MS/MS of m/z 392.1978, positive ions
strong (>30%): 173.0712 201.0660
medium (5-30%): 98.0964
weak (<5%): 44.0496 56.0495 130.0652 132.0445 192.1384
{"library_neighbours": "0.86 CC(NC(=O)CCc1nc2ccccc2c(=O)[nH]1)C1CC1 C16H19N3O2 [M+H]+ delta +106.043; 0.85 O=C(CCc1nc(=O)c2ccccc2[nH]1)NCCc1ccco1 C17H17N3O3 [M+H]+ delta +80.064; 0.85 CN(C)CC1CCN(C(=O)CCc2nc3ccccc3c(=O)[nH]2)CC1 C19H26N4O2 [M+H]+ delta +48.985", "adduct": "[M+H]+", "formula": "C23H25N3O3", "smiles": "C(Oc1ccccc1)C1CCN(C(=O)CCc2nc3ccccc3c(=O)[nH]2)CC1", "instrument": "Orbitrap ID-X", "collision_energy": "60% (normalized)"}
